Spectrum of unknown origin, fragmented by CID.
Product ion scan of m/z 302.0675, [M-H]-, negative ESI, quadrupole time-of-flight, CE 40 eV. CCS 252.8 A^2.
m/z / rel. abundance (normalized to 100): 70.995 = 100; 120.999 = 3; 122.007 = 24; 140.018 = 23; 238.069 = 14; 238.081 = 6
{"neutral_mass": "303.0741", "precursor_ion": "C13H14F2NO3S-", "fragments": "140.018 C6H6NOS-, 122.007 C6H4NS-, 120.999 C6H3NS-", "formula": "C13H15F2NO3S", "rdbe": "6", "groups": "carboxylic acid; amide; thiophene", "smiles": "C=CCC(C)(NC(=O)c1cc(C)c(C(=O)O)s1)C(F)F", "name": "5-[(1,1-difluoro-2-methylpent-4-en-2-yl)carbamoyl]-3-methylthiophene-2-carboxylic acid"}
